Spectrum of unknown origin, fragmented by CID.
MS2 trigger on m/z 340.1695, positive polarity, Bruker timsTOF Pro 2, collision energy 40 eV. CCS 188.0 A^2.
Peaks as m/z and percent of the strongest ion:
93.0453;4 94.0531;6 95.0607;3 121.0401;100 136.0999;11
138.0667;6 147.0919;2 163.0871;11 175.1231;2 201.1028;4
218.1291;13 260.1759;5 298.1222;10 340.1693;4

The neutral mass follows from [M+H]+ as 340.1695 - 1.0073 = 339.1622 Da.
My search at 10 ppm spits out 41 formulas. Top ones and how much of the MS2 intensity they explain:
C14H19F2N7O +0.9 ppm, 100%
C16H25N3O3S +1.7 ppm, 100%
C17H26NO4P +6.7 ppm, 100%
The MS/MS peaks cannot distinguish C16H25N3O3S from C14H19F2N7O. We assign C16H25N3O3S (+1.7 ppm error, RDBE 6).
Product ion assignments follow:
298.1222 C13H20N3O3S+, loss of propene (C3H6)
218.1291 C12H16N3O+, loss of C4H10O2S
163.0871 C9H11N2O+, loss of C7H15NO2S
138.0667 C6H8N3O+, loss of C10H18O2S
136.0999 C8H12N2+, loss of C8H14NO3S
121.0401 C6H5N2O+, loss of C10H21NO2S
94.0531 C5H6N2+, loss of C11H20NO3S
This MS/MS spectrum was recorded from CC(C)Nc1ccc(C(=O)NC2CCCCC2S(C)(=O)=O)cn1, which has the formula C16H25N3O3S.
Mirror-image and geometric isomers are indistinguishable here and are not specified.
